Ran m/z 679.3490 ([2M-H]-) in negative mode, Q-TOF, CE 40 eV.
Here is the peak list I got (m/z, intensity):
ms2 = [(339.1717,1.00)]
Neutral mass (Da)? 340.1787. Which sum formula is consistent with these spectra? C20H24N2O3.
